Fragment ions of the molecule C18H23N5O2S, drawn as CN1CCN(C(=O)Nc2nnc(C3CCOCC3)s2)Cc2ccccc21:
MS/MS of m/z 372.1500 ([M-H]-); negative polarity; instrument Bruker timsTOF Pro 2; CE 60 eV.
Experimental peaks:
       mz intensity       Ion
-----------------------------
  106.067      0.04    C7H8N-
  110.036      0.14
  116.050      0.19    C8H6N-
  130.066      0.04    C9H8N-
  159.093      0.09 C10H11N2-
  161.108      1.00 C10H13N2-
  184.056      0.09 C7H10N3OS-
  229.111      0.92
